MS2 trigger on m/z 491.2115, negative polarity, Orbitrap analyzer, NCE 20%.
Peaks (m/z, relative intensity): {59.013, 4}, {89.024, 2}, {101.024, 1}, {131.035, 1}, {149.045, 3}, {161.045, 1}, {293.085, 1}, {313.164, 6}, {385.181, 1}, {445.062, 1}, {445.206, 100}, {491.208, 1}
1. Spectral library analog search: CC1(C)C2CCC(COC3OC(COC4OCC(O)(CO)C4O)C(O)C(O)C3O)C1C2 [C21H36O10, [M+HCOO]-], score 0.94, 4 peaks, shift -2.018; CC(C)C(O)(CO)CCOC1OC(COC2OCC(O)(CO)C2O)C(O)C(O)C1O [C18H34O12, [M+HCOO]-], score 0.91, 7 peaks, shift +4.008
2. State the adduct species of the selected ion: [M+HCOO]-
3. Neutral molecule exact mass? 446.2152
4. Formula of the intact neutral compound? C21H34O10
5. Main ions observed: 445.206 C21H33O10-, 313.164 C16H25O6-, 59.013 C2H3O2-
6. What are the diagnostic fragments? 59.013 = acetate or sugar cross-ring ion
7. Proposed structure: C1(COC2OCC(O)(CO)C2O)OC(OCC2=CCC3CC2C3(C)C)C(O)C(O)C1O
